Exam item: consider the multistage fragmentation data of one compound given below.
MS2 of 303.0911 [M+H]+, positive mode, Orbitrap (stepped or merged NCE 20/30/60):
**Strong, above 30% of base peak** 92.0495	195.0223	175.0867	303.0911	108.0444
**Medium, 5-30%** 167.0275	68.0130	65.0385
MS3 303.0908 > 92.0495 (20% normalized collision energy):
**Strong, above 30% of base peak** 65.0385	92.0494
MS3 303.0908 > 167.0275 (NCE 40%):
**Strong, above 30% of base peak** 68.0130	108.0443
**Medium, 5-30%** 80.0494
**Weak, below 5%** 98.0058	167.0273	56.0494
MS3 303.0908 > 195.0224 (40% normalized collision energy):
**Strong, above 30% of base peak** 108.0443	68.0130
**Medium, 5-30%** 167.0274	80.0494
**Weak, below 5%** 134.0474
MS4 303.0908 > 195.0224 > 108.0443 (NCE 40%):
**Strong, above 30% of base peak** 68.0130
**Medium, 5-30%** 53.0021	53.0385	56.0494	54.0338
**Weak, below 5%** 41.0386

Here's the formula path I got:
C14H15N4O2S+ -(C8H9N3O2S)-> C6H6N+
C14H15N4O2S+ -(C7H8N2O)-> C7H7N2OS+
C14H15N4O2S+ -(C6H8N2)-> C8H7N2O2S+
{"formula": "C14H14N4O2S", "smiles": "O=C(CC1CSc2nccc(=O)n21)NCc1cccnc1"}
